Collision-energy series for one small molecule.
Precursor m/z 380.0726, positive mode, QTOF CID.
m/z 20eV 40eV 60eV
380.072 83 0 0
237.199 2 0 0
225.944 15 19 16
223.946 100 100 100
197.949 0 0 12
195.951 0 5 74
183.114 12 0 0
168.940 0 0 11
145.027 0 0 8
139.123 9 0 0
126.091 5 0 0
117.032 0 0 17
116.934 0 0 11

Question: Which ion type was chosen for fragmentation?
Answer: [M+H]+
Question: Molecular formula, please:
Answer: C15H18BrN5O2
Question: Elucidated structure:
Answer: CNC(=O)CC1CCN(C(=O)c2cnn3cc(Br)cnc23)CC1
